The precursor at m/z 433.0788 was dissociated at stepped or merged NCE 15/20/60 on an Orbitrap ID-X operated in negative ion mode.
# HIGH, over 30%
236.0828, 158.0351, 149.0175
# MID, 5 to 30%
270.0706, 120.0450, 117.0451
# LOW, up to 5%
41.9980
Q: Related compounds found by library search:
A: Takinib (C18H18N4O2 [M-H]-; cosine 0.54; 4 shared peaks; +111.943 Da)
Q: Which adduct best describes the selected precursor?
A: [M-H]-
Q: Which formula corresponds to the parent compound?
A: C22H18N4O2S2
Q: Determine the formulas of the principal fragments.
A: 149.0175 C7H5N2S-; 120.0450 C7H6NO-
Q: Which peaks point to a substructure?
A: 41.9980 = cyanate
Q: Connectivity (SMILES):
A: O=C(NC(=S)Nc1ccccc1NC(=S)NC(=O)c1ccccc1)c1ccccc1
